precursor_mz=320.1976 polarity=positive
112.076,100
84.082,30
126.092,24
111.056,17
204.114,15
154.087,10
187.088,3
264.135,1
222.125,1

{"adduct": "[M+H]+", "formula": "C17H25N3O3", "groups": "amide; pyridine; piperidine", "smiles": "N1(C(C)=O)CCCC(C(=O)Nc2ccc(OCC(C)C)nc2)C1", "instrument": "Bruker timsTOF Pro 2", "collision_energy": "40 eV", "ccs": "182.1"}
